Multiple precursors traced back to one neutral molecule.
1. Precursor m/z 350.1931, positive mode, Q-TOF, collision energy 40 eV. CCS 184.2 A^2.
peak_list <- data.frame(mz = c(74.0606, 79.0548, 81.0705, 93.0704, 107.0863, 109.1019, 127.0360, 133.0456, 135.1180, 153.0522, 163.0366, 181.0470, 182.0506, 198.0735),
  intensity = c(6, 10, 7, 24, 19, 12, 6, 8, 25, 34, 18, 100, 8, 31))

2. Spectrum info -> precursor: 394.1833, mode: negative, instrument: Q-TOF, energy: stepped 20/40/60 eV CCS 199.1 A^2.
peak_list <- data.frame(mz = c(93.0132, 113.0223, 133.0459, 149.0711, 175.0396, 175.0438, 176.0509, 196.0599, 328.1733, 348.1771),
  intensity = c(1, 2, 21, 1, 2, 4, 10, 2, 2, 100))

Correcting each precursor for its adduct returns 349.1858 from 350.1931 as [M+H]+, 349.1851 from 394.1833 as [M+HCOO]-.
Which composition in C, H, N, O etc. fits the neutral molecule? C20H25F2NO2. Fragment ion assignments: from the [M+HCOO]- precursor, 348.1771 C20H24F2NO2-; 175.0438 C10H6FNO-; 133.0459 C9H6F-. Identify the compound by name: 2-(2,4-difluorophenyl)-N-{1-oxaspiro[5.5]undecan-4-yl}cyclopropane-1-carboxamide. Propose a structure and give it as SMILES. c1(F)ccc(C2CC2C(=O)NC2CCOC3(CCCCC3)C2)c(F)c1.
